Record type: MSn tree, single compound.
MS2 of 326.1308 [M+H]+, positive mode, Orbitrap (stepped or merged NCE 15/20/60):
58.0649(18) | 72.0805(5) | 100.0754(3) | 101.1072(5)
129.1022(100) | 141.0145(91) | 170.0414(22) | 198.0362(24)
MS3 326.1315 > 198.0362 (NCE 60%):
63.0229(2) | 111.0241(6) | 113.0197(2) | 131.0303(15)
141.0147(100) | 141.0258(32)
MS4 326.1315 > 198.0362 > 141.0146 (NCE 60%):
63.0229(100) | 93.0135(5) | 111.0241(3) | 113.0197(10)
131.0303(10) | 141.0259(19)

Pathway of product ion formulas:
C15H18F2N3O3+ -(C6H12N2O)-> C9H6F2NO2+ -(C2H3NO)-> C7H3F2O+
1. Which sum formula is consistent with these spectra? C15H17F2N3O3
2. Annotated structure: C1(=O)CN(C(=O)CNC(=O)c2ccc(F)cc2F)CC(C)N1C
